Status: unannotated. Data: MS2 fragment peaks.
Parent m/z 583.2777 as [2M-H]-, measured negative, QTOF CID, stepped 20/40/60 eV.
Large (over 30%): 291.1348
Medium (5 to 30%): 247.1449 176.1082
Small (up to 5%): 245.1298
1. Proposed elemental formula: C15H20N2O4
2. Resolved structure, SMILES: CC(C)CC(=O)Nc1ccc(C(=O)NC(C)C(=O)O)cc1
